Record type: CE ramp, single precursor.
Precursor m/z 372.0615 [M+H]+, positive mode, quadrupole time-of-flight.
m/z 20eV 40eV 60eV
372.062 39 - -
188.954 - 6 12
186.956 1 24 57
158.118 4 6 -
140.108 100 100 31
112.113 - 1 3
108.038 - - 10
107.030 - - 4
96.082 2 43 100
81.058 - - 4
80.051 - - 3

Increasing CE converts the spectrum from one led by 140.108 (C8H14NO+) to one led by 96.082 (C6H10N+).
Q: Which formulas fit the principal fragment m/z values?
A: 186.956 C7H5BrF+; 140.108 C8H14NO+; 108.038 C7H5F+; 96.082 C6H10N+
Q: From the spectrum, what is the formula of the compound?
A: C16H19BrFNO3
Q: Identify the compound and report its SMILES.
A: O=C(O)CCC1CCCN(C(=O)Cc2ccc(F)c(Br)c2)C1
